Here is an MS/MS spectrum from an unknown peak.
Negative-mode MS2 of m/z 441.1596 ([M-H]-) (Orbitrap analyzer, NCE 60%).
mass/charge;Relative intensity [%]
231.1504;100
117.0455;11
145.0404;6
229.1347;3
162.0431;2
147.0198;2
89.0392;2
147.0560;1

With [M-H]- as the ion type, we get M = 441.1596 + 1.0073 = 442.1669.
The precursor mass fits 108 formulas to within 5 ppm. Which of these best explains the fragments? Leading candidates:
C14H22N10O7 -0.9 ppm, 100%
C19H24F2N4O6 +1.1 ppm, 100%
C22H26N4O4S -1.4 ppm, 100%
In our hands C22H26N4O4S and C14H22N10O7 covered the product ions equally; we went with C22H26N4O4S (-1.4 ppm, RDBE 12).
Explaining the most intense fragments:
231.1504 C14H19N2O-, loss of C8H6N2O3S
117.0455 C7H5N2-, loss of C15H20N2O4S
These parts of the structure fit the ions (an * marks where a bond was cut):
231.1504 *N1CCC(C(=O)NCc2cccc(C)c2)CC1
Compound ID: 1-{[5-(3-METHYL-1H-PYRAZOL-5-YL)FURAN-2-YL]SULFONYL}-N-[(3-METHYLPHENYL)METHYL]PIPERIDINE-4-CARBOXAMIDE; molecular formula C22H26N4O4S; SMILES Cc1cccc(CNC(=O)C2CCN(S(=O)(=O)c3ccc(-c4cc(C)[nH]n4)o3)CC2)c1
